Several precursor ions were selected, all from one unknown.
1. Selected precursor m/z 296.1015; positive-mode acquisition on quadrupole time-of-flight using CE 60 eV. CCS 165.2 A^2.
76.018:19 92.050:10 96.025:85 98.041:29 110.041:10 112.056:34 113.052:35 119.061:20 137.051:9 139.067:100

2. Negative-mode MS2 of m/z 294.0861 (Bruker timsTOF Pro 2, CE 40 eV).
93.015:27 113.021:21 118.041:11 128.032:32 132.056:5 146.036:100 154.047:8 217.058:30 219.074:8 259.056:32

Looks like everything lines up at 295.0942 from 296.1015 as [M+H]+; 295.0934 from 294.0861 as [M-H]- neutral.
- Molecular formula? C14H12F3N3O
- Which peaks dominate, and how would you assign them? from the [M+H]+ precursor, 139.067 C7H8FN2+, 112.056 C6H7FN+, 98.041 C5H5FN+, 96.025 C5H3FN+, 76.018 C5H2N+
- Structural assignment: CN(CC(=O)Nc1cc(F)cc(F)c1)c1ncccc1F
